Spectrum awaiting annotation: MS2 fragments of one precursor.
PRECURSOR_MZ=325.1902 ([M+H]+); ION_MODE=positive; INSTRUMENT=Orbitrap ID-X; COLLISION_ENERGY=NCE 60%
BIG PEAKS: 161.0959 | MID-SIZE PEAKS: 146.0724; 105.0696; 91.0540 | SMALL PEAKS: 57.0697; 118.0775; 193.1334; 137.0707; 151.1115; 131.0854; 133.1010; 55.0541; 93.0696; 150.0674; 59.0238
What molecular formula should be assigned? C20H24N2O2
Resolved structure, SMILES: CC(C)(C)c1ccc(C(=O)NNC(=O)CCc2ccccc2)cc1
